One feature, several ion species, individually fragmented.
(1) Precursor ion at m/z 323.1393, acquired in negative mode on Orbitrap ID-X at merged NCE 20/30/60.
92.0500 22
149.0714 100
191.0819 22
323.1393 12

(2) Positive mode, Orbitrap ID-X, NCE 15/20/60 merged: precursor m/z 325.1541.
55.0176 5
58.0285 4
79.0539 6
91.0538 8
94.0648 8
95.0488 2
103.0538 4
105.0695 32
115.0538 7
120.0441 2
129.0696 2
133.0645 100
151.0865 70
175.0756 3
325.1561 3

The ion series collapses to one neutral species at 324.1466 from 323.1393 as [M-H]-; 324.1468 from 325.1541 as [M+H]+.
Question: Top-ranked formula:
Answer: C19H20N2O3
Question: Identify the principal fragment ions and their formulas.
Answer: from the [M-H]- precursor, 191.0819 C10H11N2O2-; 149.0714 C8H9N2O-; 92.0500 C6H6N-
Question: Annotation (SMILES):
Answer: c1(C(=O)NC)cccc(NC(=O)CC2OCCc3ccccc32)c1
